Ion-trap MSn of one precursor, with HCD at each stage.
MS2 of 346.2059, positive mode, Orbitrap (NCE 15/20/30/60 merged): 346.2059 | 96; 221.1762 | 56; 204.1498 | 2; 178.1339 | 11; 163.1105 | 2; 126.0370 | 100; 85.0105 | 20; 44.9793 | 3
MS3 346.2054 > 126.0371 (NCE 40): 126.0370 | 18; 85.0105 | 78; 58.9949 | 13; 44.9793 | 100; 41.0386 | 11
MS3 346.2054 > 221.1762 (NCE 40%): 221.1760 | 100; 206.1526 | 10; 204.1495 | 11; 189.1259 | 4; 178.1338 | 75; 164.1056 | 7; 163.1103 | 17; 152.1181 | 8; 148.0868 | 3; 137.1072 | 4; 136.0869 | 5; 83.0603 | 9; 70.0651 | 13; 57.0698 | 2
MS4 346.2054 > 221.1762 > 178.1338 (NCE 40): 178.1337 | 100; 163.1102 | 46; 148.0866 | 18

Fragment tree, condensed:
C18H28N5S+ -(C12H20N4)-> C6H8NS+
C18H28N5S+ -(C6H7NS)-> C12H21N4+ -(C2H5N)-> C10H16N3+
- Which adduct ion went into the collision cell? [M+H]+
- Elemental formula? C18H27N5S
- Connectivity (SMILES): Cc1nc(C)c(CN2CCN(c3ccc(C(C)(C)C)nn3)CC2)s1
